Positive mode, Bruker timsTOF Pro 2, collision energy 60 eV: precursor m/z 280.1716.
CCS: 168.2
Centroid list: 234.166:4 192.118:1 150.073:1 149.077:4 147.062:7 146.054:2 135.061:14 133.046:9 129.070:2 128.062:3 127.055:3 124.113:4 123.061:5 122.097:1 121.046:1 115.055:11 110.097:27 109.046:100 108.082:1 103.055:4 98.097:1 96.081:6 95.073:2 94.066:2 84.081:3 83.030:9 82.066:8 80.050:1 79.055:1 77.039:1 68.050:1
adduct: [M+H]+
neutral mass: 279.1635
precursor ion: C16H23FNO2+
fragments: 135.061 C9H8F+; 133.046 C9H6F+; 110.097 C7H12N+; 109.046 C7H6F+; 82.066 C5H8N+
formula: C16H22FNO2
rdbe: 6
smiles: CCC(C(=O)O)N1CCC(Cc2cccc(F)c2)CC1
